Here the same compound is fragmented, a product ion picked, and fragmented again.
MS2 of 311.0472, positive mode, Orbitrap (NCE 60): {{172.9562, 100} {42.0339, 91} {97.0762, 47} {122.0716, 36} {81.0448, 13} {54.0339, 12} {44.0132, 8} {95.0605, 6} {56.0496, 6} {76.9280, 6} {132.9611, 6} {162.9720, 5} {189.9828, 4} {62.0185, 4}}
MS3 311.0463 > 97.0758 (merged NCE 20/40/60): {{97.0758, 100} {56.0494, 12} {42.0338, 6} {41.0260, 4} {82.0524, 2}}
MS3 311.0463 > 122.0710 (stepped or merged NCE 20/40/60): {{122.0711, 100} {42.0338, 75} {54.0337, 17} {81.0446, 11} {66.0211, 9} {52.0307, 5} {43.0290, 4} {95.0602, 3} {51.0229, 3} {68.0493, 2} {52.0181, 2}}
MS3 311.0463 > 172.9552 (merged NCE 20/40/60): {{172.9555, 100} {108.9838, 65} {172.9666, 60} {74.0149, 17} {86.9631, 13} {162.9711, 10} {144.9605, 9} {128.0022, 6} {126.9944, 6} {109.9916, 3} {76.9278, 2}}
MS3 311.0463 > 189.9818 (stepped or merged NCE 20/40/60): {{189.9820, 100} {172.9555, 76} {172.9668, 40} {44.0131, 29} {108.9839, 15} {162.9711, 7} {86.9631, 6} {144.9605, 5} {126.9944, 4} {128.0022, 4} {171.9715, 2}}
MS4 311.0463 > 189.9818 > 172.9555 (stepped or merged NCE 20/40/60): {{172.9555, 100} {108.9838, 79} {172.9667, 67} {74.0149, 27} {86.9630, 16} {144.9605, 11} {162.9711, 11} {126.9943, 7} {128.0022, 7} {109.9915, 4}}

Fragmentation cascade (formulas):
C13H13Cl2N4O+ -(C8H4Cl2N2O)-> C5H9N2+
C13H13Cl2N4O+ -(C7H5Cl2NO)-> C6H8N3+
C13H13Cl2N4O+ -(C6H10N4)-> C7H3Cl2O+
C13H13Cl2N4O+ -(C6H7N3)-> C7H6Cl2NO+ -(H3N)-> C7H3Cl2O+
Adduct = [M+H]+
Formula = C13H12Cl2N4O
Smiles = Cc1nn(C)cc1C=NNC(=O)c1cc(Cl)ccc1Cl
